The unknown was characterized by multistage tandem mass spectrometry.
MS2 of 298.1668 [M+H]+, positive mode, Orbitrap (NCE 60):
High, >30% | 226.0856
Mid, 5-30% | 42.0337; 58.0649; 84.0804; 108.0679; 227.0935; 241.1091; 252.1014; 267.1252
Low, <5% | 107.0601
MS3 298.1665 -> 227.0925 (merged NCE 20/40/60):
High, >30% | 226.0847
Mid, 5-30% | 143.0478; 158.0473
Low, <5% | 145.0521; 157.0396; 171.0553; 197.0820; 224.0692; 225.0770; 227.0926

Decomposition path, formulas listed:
C16H20N5O+ -(C4H9N)-> C12H11N4O+
{"formula": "C16H19N5O", "class": "Amines", "smiles": "CN1CCN(c2cc3c(nn2)Oc2ccccc2N3C)CC1", "name": "Pipofezine"}
